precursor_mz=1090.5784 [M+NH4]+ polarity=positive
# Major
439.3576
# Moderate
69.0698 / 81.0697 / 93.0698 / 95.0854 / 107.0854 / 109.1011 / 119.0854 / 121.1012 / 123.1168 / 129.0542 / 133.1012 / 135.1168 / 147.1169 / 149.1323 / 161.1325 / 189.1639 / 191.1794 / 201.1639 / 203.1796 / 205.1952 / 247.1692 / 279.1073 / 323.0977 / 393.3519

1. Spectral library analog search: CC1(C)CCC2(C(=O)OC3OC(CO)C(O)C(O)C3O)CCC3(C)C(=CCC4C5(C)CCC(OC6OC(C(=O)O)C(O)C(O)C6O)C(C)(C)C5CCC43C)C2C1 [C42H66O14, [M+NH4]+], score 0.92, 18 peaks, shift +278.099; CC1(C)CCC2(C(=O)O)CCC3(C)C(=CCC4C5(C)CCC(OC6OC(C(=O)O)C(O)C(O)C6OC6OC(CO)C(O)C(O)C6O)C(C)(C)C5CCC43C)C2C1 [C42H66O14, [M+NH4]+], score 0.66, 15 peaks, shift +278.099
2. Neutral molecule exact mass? 1072.5454
3. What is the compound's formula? C53H84O22
4. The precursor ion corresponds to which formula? C53H88NO22+
5. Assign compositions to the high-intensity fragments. 279.1073 C11H19O8+, 81.0697 C6H9+, 69.0698 C5H9+
6. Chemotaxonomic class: Prenol lipids / Terpene glycosides
7. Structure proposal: CC1OC(OC2C(O)COC(OC3C(OC4CCC5(C)C(CCC6(C)C5CC=C5C7CC(C)(C)CCC7(C(=O)OC7OC(CO)C(O)C(O)C7O)CCC56C)C4(C)C)OC(C(=O)O)C(O)C3O)C2O)C(O)C(O)C1O
8. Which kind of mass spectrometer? Orbitrap ID-X, MSn scans merged into one pseudo-MS2
9. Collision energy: merged NCE 15/20/40/60
